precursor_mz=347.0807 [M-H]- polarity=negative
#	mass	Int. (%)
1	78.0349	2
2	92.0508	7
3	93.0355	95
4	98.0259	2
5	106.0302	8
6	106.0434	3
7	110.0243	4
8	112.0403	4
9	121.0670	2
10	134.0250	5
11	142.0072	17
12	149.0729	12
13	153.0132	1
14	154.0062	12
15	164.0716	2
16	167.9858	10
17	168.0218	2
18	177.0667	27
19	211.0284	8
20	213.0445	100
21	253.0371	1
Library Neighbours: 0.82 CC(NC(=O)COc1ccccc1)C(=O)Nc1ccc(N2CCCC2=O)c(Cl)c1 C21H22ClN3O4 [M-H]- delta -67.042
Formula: C17H17ClN2O4
Fragments: 213.0445 C9H10ClN2O2-, 177.0667 C9H9N2O2-, 149.0729 C8H9N2O-, 142.0072 C6H5ClNO-, 93.0355 C6H5O-
Smiles: CC(NC(=O)COc1ccccc1)C(=O)Nc1ccc(O)c(Cl)c1
Instrument: Bruker timsTOF Pro 2
Collision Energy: 40 eV
Ccs: 183.0
